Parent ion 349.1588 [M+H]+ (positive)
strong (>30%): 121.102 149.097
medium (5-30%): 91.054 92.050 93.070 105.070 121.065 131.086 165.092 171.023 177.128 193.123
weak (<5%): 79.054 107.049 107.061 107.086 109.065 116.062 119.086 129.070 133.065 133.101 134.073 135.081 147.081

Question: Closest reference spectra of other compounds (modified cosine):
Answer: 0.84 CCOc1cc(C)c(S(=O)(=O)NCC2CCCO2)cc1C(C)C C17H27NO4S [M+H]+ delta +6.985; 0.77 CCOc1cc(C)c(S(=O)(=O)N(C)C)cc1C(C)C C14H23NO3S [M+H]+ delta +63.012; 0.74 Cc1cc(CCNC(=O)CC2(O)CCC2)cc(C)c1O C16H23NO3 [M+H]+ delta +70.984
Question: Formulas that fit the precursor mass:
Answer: C13H27F3N2OS2 (-0.5 ppm), C18H24N2O3S (+2.2 ppm), C11H21FN8O2S (+6.6 ppm), C15H26Cl2N4O (+9.1 ppm); 67 CHNOPSFCl formulas within 10 ppm
Question: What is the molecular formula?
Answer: C18H24N2O3S
Question: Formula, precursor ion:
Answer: C18H25N2O3S+
Question: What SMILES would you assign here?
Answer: CCOc1cc(C)c(S(=O)(=O)NCc2ccccn2)cc1C(C)C
Question: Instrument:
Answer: Bruker timsTOF Pro 2
Question: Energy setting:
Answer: 40 eV
Question: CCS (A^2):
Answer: 189.2
